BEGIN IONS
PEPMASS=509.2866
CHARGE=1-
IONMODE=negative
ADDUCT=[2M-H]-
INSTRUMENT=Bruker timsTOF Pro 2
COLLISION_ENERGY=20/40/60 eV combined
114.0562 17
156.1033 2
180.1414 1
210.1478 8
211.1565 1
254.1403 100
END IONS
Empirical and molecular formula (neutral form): C13H21NO4. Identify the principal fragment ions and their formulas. 254.1403 C13H20NO4-; 114.0562 C5H8NO2-. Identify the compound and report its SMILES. O=C(O)C1CCN(C(=O)CCC2CCOCC2)C1.
